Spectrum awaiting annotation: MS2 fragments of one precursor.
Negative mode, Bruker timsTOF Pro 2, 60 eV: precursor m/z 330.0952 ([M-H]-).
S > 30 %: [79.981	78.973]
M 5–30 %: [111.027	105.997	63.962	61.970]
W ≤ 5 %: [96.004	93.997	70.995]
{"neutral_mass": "331.1024", "precursor_ion": "C13H20N3O3S2-", "fragments": "111.027 C6H7S-, 105.997 C2H4NO2S-, 79.981 H2NO2S-, 78.973 HNO2S-, 63.962 O2S-", "formula": "C13H21N3O3S2", "rdbe": "5", "groups": "amide, tertiary amine, sulfonamide, piperazine, thiophene", "smiles": "Cc1scc(C(=O)N2CCN(CCS(N)(=O)=O)CC2)c1C"}
